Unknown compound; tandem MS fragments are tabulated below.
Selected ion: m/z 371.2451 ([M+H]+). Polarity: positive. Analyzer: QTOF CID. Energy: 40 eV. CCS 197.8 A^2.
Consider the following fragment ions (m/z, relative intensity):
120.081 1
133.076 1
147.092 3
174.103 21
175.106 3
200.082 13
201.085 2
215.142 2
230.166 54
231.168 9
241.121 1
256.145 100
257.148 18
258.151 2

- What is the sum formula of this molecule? C21H30N4O2
- Suggested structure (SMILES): Cc1ccccc1-n1nc(C(C)(C)C)cc1NC(=O)NCC1CCC(O)C1
